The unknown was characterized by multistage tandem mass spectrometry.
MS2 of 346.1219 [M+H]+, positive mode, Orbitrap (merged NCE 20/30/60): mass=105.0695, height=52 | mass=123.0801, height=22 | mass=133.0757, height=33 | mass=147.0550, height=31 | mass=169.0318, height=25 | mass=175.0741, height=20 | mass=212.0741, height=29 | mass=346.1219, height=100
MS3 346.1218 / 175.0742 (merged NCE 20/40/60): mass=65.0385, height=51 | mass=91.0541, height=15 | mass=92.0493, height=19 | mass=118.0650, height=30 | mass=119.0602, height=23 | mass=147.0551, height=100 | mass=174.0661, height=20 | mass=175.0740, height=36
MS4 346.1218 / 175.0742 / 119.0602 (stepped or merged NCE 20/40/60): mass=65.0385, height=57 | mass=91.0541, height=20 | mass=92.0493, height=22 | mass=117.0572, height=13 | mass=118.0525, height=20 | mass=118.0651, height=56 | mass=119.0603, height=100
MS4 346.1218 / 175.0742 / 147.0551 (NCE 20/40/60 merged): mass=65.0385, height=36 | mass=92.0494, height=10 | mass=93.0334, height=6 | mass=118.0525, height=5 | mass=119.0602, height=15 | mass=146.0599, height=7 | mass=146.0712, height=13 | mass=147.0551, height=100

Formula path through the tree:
C17H20N3O3S+, minus C8H11O2S gives C9H9N3O+, minus C2H2NO gives C7H7N2+
C17H20N3O3S+, minus C8H11O2S gives C9H9N3O+, minus CH2N gives C8H7N2O+
formula	C17H19N3O3S
smiles	Cc1ccc(S(=O)(=O)NCCn2cc(-c3ccco3)cn2)cc1C
